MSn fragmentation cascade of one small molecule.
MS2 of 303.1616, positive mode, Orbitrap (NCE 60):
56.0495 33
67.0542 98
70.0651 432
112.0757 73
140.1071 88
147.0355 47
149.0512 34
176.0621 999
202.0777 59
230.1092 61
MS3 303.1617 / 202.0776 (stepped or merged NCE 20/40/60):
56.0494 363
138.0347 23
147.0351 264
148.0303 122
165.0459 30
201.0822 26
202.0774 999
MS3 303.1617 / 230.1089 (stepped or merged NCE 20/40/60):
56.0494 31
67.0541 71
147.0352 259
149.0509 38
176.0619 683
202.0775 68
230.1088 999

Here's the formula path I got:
C16H20FN4O+, minus C5H11NO gives C11H9FN3+
C16H20FN4O+, minus C3H7NO gives C13H13FN3+
1. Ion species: [M+H]+
2. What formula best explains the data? C16H19FN4O
3. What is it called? N-[1-(7-fluoroquinazolin-4-yl)piperidin-4-yl]-N-methylacetamide
4. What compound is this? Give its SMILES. CC(=O)N(C)C1CCN(c2ncnc3cc(F)ccc23)CC1
